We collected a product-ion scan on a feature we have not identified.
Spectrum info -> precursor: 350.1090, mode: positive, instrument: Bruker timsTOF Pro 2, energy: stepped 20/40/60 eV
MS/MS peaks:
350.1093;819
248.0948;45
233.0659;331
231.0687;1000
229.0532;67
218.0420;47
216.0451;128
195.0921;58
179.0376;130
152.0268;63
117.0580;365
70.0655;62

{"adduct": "[M+H]+", "formula": "C17H20ClN3OS", "smiles": "C(=O)(C(C)SC)N1CCCC1c1nc(-c2ccc(Cl)cc2)c[nH]1"}
